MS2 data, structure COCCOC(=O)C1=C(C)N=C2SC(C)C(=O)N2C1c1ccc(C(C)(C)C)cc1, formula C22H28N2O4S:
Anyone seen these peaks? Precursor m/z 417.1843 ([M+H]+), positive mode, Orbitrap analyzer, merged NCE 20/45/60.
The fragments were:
# mass  Abund [%]  Ion
57.0697  29  C4H9+
59.0490  4  C3H7O+
91.0540  6  C7H7+
121.0644  10  C8H9O+
131.0271  6  C4H7N2OS+
155.0490  100
157.0066  4
168.0934  6
185.1324  3  C14H17+
196.0883  12  C14H12O+
211.1118  51  C15H15O+
253.1002  4
285.0690  5  C15H13N2O2S+
313.1369  4  C18H21N2OS+
341.1311  15  C19H21N2O2S+
417.1839  93  C22H29N2O4S+
